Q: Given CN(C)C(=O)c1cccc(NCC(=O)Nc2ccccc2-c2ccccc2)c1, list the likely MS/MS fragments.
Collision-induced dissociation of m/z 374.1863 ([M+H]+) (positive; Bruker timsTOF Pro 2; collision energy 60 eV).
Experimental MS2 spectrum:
strong, > 30 %: 72.044 [C3H6NO+]; 104.050 [C7H6N+]; 106.065 [C7H8N+]; 132.045 [C8H6NO+]; 134.061 [C8H8NO+]; 177.103 [C10H13N2O+]. medium, 5–30 %: 77.039 [C6H5+]; 78.034; 79.054 [C6H7+]; 170.097 [C12H12N+]; 245.120.
CCS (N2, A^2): 189.0
